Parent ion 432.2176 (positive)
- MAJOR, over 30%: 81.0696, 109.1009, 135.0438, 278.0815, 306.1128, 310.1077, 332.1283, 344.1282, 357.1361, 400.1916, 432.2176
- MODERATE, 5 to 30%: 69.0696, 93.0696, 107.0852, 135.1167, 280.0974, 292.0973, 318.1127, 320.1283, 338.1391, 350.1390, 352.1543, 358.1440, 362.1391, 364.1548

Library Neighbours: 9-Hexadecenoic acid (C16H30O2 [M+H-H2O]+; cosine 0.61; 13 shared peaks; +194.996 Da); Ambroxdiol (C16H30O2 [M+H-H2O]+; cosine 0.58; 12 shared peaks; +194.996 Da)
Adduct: [M+H-H2O]+
Formula: C27H31NO5
Fragments: 344.1282 C22H18NO3+; 310.1077 C18H16NO4+; 306.1128 C19H16NO3+; 109.1009 C8H13+; 81.0696 C6H9+
Groups: lactam, alcohol, methoxy, benzene ring, prenyl
Smiles: COc1ccc(C2(O)c3c(ccc4c3OC(C)(CCC=C(C)C)C=C4)NC(=O)C2OC)cc1
Instrument: Orbitrap ID-X
Collision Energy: NCE 30%
